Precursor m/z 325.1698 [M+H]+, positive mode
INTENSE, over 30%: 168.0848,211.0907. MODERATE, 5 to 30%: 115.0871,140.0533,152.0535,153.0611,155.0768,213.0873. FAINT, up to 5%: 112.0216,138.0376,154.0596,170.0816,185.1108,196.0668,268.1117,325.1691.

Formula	C15H24N4O2S
Fragments	211.0907 C10H15N2OS+, 168.0848 C9H14NS+, 153.0611 C8H11NS+
Groups	amide; urea; thiazole
Smiles	CC(C)(C)c1csc(CCNC(=O)NCC(=O)NC2CC2)n1
Instrument	Bruker timsTOF Pro 2
Collision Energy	stepped 20/40/60 eV
Ccs	181.2
